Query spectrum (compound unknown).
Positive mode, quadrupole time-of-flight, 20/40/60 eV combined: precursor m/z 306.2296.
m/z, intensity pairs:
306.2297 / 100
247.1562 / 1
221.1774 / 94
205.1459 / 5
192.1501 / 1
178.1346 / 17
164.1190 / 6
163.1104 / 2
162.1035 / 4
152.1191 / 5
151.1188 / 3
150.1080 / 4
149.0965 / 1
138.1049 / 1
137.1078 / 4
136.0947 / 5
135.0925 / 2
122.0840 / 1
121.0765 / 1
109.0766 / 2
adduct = [M+H]+
formula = C16H27N5O
smiles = C(C)(C)NC(=O)N1CCN(c2cc(C)nc(C(C)C)n2)CC1
